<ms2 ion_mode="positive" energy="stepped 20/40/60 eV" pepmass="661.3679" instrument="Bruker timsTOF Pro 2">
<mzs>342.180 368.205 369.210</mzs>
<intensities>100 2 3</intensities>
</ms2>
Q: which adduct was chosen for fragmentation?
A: [2M+Na]+
Q: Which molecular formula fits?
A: C17H25N3O3
